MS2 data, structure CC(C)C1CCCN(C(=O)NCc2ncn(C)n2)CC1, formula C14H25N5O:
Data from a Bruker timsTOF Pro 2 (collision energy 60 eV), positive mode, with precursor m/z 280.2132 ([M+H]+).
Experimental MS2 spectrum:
```text
[69.0449, 39]
[69.0700, 21]
[81.0700, 24]
[83.0855, 25]
[84.0811, 39]
[96.0558, 100]
[98.0965, 18]
[112.1127, 22]
```
CCS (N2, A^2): 169.9
